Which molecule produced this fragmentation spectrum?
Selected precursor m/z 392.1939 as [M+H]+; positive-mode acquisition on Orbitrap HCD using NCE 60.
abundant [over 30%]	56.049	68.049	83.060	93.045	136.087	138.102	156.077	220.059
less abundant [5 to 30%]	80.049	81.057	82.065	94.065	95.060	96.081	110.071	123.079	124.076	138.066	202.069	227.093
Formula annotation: C19H21N9O
Which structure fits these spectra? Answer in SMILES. C1CC1c1nc(-c2cccc(NC(=O)C3=C(C)N(C)c4nnnn4C3C)c2)n[nH]1
